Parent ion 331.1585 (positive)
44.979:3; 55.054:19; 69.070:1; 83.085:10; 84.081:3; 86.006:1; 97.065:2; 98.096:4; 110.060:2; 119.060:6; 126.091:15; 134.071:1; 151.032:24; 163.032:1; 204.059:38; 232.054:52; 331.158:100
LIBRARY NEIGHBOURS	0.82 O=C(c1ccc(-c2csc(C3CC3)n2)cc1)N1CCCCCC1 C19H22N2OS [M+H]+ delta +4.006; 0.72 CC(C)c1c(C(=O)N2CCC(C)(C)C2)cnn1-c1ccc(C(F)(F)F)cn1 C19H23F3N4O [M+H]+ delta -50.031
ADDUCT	[M+H]+
FORMULA	C17H22N4OS
DIAGNOSTIC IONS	84.081 = tetrahydropyridinium (piperidine type)
SMILES	Cc1ccnc(Nc2nc(C)c(C(=O)N3CCC(C)CC3)s2)c1
NAME	4-METHYL-N-[4-METHYL-5-(4-METHYLPIPERIDINE-1-CARBONYL)-1,3-THIAZOL-2-YL]PYRIDIN-2-AMINE
INSTRUMENT	Orbitrap ID-X
COLLISION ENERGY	stepped or merged NCE 20/45/60
